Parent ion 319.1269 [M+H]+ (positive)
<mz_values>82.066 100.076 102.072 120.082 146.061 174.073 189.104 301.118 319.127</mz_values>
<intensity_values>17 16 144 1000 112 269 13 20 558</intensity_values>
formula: C14H17F3N2O3
fragments: 174.073 C8H10F2NO+; 146.061 C6H9FNO2+; 120.082 C5H11FNO+; 102.072 C5H9FN+
name: N-[2-(2,4-difluorophenoxy)ethyl]-4-fluoro-2-(hydroxymethyl)pyrrolidine-1-carboxamide
smiles: O=C(NCCOc1ccc(F)cc1F)N1CC(F)CC1CO
instrument: Bruker timsTOF Pro 2
collision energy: 20 eV
ccs: 168.1
